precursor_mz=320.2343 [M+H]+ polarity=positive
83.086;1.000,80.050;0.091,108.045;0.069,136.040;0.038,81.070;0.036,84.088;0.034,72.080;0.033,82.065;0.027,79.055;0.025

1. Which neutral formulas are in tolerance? C15H30FN3O3 (-0.3 ppm), C18H29N3O2 (+3.3 ppm), C13H30ClN7 (+6.0 ppm), C15H33N3O2S (-7.3 ppm), C23H29N (-9.3 ppm); 10 CHNOPSFCl formulas within 10 ppm
2. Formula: C18H29N3O2
3. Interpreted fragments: 136.040 C7H6NO2+; 108.045 C6H6NO+; 83.086 C6H11+; 81.070 C6H9+; 80.050 C5H6N+; 72.080 C4H10N+
4. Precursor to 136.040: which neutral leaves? C11H24N2
5. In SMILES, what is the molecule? CN(CC1CCCC1)C(=O)NCC(c1ccco1)N1CCCC1
6. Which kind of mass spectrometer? Bruker timsTOF Pro 2
7. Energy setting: 60 eV
